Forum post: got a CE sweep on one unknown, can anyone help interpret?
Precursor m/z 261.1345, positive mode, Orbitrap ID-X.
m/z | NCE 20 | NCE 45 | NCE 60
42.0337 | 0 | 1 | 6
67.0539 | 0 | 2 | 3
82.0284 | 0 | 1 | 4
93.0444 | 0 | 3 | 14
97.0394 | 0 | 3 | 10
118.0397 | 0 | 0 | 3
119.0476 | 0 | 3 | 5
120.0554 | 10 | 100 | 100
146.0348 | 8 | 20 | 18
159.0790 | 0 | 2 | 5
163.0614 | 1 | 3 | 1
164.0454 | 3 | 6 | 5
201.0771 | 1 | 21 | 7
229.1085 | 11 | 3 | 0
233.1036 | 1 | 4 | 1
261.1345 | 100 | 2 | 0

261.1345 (C13H17N4O2+) rules the low-energy spectrum, and 120.0554 (C6H6N3+) rules the high-energy one.
Precursor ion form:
[M+H]+
Which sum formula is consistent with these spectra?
C13H16N4O2
Tentative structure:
COC1(CNC(=O)c2cnc3cccnn23)CCC1
